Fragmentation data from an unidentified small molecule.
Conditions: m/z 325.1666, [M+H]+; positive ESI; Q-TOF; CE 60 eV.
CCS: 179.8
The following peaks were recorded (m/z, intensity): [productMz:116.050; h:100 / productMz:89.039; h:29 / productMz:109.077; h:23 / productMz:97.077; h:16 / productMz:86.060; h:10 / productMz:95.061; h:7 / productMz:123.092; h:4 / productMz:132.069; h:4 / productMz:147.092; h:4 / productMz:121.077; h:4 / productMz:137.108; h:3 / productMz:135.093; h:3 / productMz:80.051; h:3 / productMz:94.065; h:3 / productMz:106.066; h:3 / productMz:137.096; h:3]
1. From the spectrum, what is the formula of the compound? C18H20N4O2
2. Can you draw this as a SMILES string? Cc1c(C2OCCC2NC(=O)Cc2ccc(C#N)cc2)cnn1C
3. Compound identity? 2-(4-cyanophenyl)-N-[(2R,3S)-2-(1,5-dimethyl-1H-pyrazol-4-yl)oxolan-3-yl]acetamide
